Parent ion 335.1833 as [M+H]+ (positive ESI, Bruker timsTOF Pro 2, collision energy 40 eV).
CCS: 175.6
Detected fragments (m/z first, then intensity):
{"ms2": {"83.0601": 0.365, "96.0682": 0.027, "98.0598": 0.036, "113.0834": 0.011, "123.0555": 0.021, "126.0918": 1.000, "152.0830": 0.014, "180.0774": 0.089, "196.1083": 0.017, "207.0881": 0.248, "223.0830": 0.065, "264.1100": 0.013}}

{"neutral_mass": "334.1753", "candidate_formulas": "C15H22N6O3 (+2.0 ppm), C12H26ClF3N4O (+3.9 ppm), C17H28F2O2S (-5.3 ppm), C20H30S2 (-8.6 ppm); 35 CHNOPSFCl formulas within 10 ppm", "formula": "C15H22N6O3", "fragments": "207.0881 C9H11N4O2+, 126.0918 C7H12NO+, 83.0601 C4H7N2+", "groups": "amide, tertiary amine, morpholine, imidazole", "smiles": "CCN1CCOC(CNC(=O)c2nonc2C)C1c1cncn1C"}
